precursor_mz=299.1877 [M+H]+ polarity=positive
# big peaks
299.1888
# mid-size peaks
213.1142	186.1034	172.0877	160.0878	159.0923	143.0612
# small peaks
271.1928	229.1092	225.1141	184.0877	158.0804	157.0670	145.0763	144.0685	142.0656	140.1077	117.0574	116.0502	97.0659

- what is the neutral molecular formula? C17H22N4O
- Product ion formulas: 186.1034 C11H12N3+; 172.0877 C10H10N3+; 160.0878 C9H10N3+
- Proper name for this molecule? 3-(2-methylpropyl)-4-(6-methylquinazolin-4-yl)piperazin-2-one
- In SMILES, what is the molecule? Cc1ccc2ncnc(N3CCNC(=O)C3CC(C)C)c2c1
- Which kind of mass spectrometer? Bruker timsTOF Pro 2
- Energy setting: 20/40/60 eV combined
- Collision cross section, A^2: 170.4
